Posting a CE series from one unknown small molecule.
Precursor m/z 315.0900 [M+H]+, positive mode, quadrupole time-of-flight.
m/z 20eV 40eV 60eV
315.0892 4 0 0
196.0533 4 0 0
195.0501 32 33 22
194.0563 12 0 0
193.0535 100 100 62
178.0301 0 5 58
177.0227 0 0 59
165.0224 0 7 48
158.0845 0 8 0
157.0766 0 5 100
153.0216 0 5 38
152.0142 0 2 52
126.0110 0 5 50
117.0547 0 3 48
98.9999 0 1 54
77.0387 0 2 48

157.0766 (C10H9N2+) becomes the base peak at high energy, while 193.0535 (C10H10ClN2+) holds that role at low energy.
Identify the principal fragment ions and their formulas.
193.0535 C10H10ClN2+, 177.0227 C9H6ClN2+, 165.0224 C8H6ClN2+, 157.0766 C10H9N2+, 153.0216 C7H6ClN2+, 77.0387 C6H5+
Formula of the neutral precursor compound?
C17H15ClN2O2
Putative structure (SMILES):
CC(OC(=O)c1ccccc1)c1nc2cc(Cl)ccc2n1C
